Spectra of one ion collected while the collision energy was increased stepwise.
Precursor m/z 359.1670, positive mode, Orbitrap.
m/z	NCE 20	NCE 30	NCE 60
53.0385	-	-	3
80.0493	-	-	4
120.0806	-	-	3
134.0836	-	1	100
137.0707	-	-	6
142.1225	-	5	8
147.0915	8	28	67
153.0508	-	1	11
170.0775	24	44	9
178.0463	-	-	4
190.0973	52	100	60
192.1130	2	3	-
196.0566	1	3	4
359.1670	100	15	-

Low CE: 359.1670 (C19H21F2N4O+) most intense. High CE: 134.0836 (C8H10N2+) most intense.
1. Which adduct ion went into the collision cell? [M+H]+
2. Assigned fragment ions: 190.0973 C10H12N3O+; 170.0775 C9H10F2N+; 153.0508 C9H7F2+; 147.0915 C9H11N2+; 134.0836 C8H10N2+
3. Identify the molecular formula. C19H20F2N4O
4. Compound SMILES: O=C(NCCc1cnc(C2CC2)nc1)N1CCc2c(F)ccc(F)c2C1
